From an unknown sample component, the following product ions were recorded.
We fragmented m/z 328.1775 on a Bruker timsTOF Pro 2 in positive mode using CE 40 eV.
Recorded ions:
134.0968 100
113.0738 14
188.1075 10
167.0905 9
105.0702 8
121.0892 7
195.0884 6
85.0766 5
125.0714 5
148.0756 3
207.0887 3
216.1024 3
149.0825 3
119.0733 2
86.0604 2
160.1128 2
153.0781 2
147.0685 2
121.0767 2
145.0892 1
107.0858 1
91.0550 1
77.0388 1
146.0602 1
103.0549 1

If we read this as [M+H]+, the neutral should be 328.1775 - 1.0073 = 327.1702 Da.
30 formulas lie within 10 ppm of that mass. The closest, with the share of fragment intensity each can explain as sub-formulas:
C14H22FN5O3 -1.4 ppm, 87%
C17H21N5O2 +2.1 ppm, 88%
C15H26N3O3P -2.9 ppm, 82%
C12H22ClN9 +4.8 ppm, 81%
C14H25N5O2S -8.2 ppm, 87%
Top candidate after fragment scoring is C17H21N5O2 at +2.1 ppm with RDBE 10.
Peak-by-peak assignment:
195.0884 C8H11N4O2+, loss of C9H11N
188.1075 C12H14NO+, loss of C5H8N4O
134.0968 C9H12N+, loss of C8H10N4O2
121.0892 C8H11N+, loss of C9H11N4O2
105.0702 C8H9+, loss of C9H13N5O2
Interpreted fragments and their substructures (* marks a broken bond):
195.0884 *C(=O)CC(*)C(=O)Nc1nnn(C)c1C
188.1075 *C1CC(=O)N(c2cccc(C)c2C)C1
134.0968 *CN(*)c1cccc(C)c1C
121.0892 *N(*)c1cccc(C)c1C
Conclusion: N-(1,5-dimethyl-1H-1,2,3-triazol-4-yl)-1-(2,3-dimethylphenyl)-5-oxopyrrolidine-3-carboxamide, C17H21N5O2, Cc1cccc(N2CC(C(=O)Nc3nnn(C)c3C)CC2=O)c1C.
Record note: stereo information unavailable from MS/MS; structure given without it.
